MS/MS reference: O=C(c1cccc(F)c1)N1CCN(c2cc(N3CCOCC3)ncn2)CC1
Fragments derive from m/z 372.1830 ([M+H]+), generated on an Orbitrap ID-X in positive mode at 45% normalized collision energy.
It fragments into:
intense, above 30% of base peak:
123.024 [C7H4FO+]
moderate, 5-30%:
207.124 [C10H15N4O+],192.082 [C11H11FNO+],372.182 [C19H23FN5O2+],166.066 [C9H9FNO+],248.150 [C12H18N5O+]
faint, below 5%:
113.040
